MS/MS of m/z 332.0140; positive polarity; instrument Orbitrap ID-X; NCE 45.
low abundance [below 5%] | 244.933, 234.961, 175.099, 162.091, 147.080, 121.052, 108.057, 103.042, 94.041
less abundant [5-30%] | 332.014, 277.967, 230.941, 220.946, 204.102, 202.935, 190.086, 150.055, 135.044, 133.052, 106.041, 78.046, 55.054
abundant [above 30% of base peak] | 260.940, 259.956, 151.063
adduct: [M+H]+
precursor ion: C12H15INO2+
formula: C12H14INO2
smiles: c1(I)c(OC)cccc1C1=NC(C)(C)CO1
